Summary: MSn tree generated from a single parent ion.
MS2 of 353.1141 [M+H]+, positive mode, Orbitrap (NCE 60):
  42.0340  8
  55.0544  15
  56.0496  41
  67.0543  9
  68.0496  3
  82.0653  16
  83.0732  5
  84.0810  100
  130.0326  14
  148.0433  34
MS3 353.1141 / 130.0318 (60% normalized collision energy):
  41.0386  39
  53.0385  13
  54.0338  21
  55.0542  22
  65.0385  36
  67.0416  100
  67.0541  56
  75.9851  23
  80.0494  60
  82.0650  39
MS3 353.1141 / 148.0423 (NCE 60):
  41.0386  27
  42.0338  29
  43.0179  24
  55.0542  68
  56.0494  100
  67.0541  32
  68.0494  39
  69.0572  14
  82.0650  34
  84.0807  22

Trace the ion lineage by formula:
C14H20F3N2O3S+, minus C9H12F3NO2 gives C5H8NOS+
C14H20F3N2O3S+, minus C9H10F3NO gives C5H10NO2S+
1. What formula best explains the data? C14H19F3N2O3S
2. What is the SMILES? CC(C)S(=O)(=O)N1CCC(COc2cccc(C(F)(F)F)n2)C1
